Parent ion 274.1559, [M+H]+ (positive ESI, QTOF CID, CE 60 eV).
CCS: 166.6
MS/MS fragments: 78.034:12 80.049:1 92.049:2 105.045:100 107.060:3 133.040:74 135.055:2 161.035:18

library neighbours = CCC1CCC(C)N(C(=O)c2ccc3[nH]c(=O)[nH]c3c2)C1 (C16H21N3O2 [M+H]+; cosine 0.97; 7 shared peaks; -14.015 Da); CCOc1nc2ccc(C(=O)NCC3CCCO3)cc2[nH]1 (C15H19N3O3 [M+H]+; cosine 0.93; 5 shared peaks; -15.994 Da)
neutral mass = 273.1477
formula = C15H19N3O2
fragments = 161.035 C8H5N2O2+, 133.040 C7H5N2O+, 105.045 C6H5N2+, 78.034 C5H4N+
smiles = O=C(c1ccc2[nH]c(=O)[nH]c2c1)N1CCCCCCC1
